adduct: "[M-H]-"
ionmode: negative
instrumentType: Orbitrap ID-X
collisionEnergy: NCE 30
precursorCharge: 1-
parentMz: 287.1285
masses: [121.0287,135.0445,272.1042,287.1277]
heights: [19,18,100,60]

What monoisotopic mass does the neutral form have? 288.1362. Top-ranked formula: C17H20O4. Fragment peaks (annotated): 272.1042 C16H16O4-; 135.0445 C8H7O2-; 121.0287 C7H5O2-. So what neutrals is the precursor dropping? CH3 (a methyl radical) to 272.1042. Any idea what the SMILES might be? Oc1cccc(C(O)CCc2ccc(OC)c(OC)c2)c1. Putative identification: (R)-3-(3-(3,4-DIMETHOXYPHENYL)-1-HYDROXYPROPYL)PHENOL.
